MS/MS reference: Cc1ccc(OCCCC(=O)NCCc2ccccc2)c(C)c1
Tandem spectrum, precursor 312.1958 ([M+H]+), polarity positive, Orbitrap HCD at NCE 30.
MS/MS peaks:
190.122(1.00); 105.069(0.27); 192.149(0.15); 124.112(0.11); 244.145(0.05); 135.044(0.04); 138.127(0.03); 173.096(0.03); 191.107(0.02)
